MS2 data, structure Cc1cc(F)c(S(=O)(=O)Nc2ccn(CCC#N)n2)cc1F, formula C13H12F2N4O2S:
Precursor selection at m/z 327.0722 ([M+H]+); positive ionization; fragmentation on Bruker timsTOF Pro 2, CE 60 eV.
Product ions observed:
82.041	10
83.048	18
94.041	18
95.048	6
96.056	100
107.030	7
127.036	24
135.067	26
136.074	10
175.003	20
181.059	13
220.069	7
CCS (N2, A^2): 168.8
